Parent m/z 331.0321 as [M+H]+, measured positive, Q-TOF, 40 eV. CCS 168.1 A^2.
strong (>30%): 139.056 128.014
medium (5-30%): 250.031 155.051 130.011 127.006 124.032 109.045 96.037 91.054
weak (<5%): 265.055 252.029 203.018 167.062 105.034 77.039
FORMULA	C13H12ClFN2O3S
PRECURSOR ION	C13H13ClFN2O3S+
FRAGMENTS	139.056 C8H8FO+, 127.006 C5H4ClN2+, 109.045 C7H6F+, 96.037 C6H5F+, 91.054 C7H7+
GROUPS	methoxy; sulfonamide; benzene ring; pyridine; aryl fluoride; aryl chloride
SMILES	c1(F)c(OC)ccc(S(=O)(=O)Nc2ncccc2Cl)c1C
